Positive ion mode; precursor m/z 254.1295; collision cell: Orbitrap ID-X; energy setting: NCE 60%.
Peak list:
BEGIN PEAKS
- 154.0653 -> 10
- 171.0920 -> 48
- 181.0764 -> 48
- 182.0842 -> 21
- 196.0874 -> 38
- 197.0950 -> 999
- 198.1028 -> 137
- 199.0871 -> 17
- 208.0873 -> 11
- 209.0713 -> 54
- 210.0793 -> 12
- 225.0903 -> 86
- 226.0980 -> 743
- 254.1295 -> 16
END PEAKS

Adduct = [M+H]+
Formula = C15H15N3O
Fragments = 226.0980 C13H12N3O+; 225.0903 C13H11N3O+; 209.0713 C13H9N2O+; 198.1028 C12H12N3+; 196.0874 C12H10N3+; 181.0764 C12H9N2+
Neutral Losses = C2H4 (ethylene) to 226.0980
Name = Ethacridine
Smiles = CCOc1ccc2nc3cc(N)ccc3c(N)c2c1
